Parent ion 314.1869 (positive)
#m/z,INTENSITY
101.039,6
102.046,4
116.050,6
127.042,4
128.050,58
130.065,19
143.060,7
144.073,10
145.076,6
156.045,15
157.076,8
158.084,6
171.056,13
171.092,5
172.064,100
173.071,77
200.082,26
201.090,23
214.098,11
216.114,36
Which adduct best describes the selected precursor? [M+H]+
Predicted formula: C18H23N3O2
Precursor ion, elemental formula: C18H24N3O2+
RDBE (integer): 9
Translate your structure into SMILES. CN(C)c1cc(C(=O)NC2(C)CCOCC2)c2ccccc2n1
Any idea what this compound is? 2-(dimethylamino)-N-(4-methyloxan-4-yl)quinoline-4-carboxamide
Which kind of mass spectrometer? Bruker timsTOF Pro 2
CE: 60 eV
Collision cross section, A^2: 181.5
